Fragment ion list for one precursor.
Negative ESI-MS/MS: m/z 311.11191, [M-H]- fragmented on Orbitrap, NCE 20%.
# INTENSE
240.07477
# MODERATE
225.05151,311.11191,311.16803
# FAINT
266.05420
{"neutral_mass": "312.1198", "precursor_ion": "C14H14F3N4O-", "fragments": "240.07477 C11H9F3N3-", "formula": "C14H15F3N4O", "rdbe": "8", "smiles": "CCNC(=O)CN(C)c1nc(C(F)(F)F)nc2ccccc12"}
